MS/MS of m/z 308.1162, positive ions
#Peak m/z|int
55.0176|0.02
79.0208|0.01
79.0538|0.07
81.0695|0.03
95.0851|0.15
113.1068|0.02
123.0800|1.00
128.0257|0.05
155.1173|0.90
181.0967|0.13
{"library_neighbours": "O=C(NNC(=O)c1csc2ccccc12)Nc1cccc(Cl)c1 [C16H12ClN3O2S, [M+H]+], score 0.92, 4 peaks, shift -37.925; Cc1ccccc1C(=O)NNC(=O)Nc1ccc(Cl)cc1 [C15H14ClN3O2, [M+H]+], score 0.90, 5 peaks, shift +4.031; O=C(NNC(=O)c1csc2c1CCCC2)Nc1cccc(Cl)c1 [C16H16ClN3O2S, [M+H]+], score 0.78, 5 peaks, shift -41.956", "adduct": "[M+H]+", "formula": "C15H18ClN3O2", "precursor_ion": "C15H19ClN3O2+", "fragments": "181.0967 C9H13N2O2+, 155.1173 C8H15N2O+, 123.0800 C8H11O+, 95.0851 C7H11+, 79.0538 C6H7+", "smiles": "O=C(NNC(=O)C1C2CCCCC21)Nc1ccc(Cl)cc1", "name": "2-(bicyclo[4.1.0]hept-7-ylcarbonyl)-N-(4-chlorophenyl)hydrazinecarboxamide", "instrument": "Orbitrap ID-X", "collision_energy": "20% (normalized)"}
